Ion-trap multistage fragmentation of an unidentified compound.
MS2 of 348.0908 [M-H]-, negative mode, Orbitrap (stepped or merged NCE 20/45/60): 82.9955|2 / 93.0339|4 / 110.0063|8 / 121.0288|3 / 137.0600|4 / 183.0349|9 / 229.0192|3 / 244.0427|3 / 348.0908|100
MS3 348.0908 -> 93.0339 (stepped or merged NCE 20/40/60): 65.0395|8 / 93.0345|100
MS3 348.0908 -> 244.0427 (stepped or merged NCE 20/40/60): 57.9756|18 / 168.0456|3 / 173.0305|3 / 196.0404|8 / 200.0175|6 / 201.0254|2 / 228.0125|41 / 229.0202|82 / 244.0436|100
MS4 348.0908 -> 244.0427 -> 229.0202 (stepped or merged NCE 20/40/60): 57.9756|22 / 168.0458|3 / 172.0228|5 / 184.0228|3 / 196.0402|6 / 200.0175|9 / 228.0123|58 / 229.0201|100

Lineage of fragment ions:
C17H18NO5S- -(C11H13NO4S)-> C6H5O-
C17H18NO5S- -(C4H8O3)-> C13H10NO2S- -(CH3)-> C12H7NO2S-
1. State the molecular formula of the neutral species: C17H19NO5S
2. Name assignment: ethyl 5-(2,6-dimethoxybenzamido)-3-methylthiophene-2-carboxylate
3. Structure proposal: CCOC(=O)c1sc(NC(=O)c2c(OC)cccc2OC)cc1C
